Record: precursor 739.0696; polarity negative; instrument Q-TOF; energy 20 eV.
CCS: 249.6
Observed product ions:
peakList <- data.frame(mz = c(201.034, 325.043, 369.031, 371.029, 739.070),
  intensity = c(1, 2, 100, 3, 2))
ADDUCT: [2M-H]-
FORMULA: C15H15ClN2O5S
SMILES: Cc1noc(C2CC2)c1NS(=O)(=O)c1cc(Cl)cc(C(=O)O)c1C
